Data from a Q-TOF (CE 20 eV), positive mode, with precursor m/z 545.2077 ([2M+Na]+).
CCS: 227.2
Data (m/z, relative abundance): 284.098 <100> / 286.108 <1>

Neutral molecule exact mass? 261.1089. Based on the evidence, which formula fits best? C11H14F3N3O.
